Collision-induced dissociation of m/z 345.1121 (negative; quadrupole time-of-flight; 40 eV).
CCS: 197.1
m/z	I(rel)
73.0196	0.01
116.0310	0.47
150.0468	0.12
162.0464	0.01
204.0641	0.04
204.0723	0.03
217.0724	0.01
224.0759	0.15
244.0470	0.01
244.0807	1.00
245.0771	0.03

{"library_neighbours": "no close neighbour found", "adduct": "[M-H]-", "candidate_formulas": "C11H20F2N2O8 (+1.7 ppm), C13H17F3N6S (+1.8 ppm), C14H19FN2O7 (+5.0 ppm); 85 CHNOPSFCl formulas within 10 ppm", "formula": "C13H17F3N6S", "smiles": "CC(C)c1nsc(NCc2nnc3n2CCC(C(F)(F)F)C3)n1"}
